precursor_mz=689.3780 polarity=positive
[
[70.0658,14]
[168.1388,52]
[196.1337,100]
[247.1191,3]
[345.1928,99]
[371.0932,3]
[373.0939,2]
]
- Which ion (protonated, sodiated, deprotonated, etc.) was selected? [2M+H]+
- Monoisotopic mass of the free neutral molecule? 344.1848
- Formula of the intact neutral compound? C18H24N4O3
- Key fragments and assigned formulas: 345.1928 C18H25N4O3+, 196.1337 C11H18NO2+, 168.1388 C10H18NO+, 70.0658 C4H8N+
- Informative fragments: 70.0658 = pyrrolinium (proline/pyrrolidine immonium)
- Give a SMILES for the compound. CC(C)(C)CC(=O)N1CCCC1C(=O)Nc1ccc2[nH]c(=O)[nH]c2c1
- Instrument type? Bruker timsTOF Pro 2
- CE: 20/40/60 eV combined
- CCS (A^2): 260.7
